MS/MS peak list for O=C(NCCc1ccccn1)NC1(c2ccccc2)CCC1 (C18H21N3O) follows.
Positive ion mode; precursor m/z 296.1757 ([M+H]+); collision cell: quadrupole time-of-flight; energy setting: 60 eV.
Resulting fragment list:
strong (>30%): 91.0545 [C7H7+] 103.0546 [C8H7+] 106.0655 [C7H8N+]
medium (5-30%): 77.0388 [C6H5+] 78.0340 [C5H4N+] 94.0655 [C6H8N+] 115.0549 [C9H7+] 116.0621 [C9H8+] 129.0697 [C10H9+] 131.0862 [C10H11+]
weak (<5%): 93.0580 [C6H7N+] 128.0623 [C10H8+] 149.0717 [C8H9N2O+]
